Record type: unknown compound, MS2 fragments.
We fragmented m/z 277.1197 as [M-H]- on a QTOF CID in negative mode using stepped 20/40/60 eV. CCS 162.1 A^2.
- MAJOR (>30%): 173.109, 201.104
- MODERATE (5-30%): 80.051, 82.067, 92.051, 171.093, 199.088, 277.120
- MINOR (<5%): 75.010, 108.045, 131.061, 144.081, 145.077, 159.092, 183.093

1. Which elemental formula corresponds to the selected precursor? C14H17N2O4-
2. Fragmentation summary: 201.104 C12H13N2O-; 173.109 C11H13N2-; 92.051 C6H6N-; 82.067 C5H8N-; 80.051 C5H6N-
3. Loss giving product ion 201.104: C2H4O3
4. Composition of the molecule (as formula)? C14H18N2O4
5. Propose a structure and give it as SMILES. COCC1(C(=O)O)CCCN1C(=O)c1ccnc(C)c1
